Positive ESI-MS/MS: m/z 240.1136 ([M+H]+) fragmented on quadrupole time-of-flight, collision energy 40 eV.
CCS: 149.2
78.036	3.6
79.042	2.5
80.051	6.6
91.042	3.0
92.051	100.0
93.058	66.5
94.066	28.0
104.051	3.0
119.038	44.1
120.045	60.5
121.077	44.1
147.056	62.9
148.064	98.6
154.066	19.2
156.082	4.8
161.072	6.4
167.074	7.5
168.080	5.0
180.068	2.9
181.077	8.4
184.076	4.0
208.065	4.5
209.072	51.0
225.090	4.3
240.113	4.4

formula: C14H13N3O
fragments: 148.064 C8H8N2O+; 93.058 C6H7N+; 92.051 C6H6N+
smiles: CN(Cc1ccccn1)c1nc2ccccc2o1
